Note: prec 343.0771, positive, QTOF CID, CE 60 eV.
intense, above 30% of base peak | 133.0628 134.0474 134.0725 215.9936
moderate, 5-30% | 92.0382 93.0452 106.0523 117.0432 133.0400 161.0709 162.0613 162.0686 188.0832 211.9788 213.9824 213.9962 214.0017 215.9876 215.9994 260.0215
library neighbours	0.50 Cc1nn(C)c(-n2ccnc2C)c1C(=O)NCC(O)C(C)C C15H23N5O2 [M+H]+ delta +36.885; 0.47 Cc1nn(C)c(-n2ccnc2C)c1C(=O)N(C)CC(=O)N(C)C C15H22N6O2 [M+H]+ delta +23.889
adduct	[M+H]+
neutral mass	342.0691
formula	C13H19BrN4O2
precursor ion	C13H20BrN4O2+
fragments	213.9962 C7H9BrN3+, 188.0832 C10H10N3O+, 161.0709 C9H9N2O+
smiles	CN(C)CC(=O)Nc1cnc(N2CCOCC2)c(Br)c1
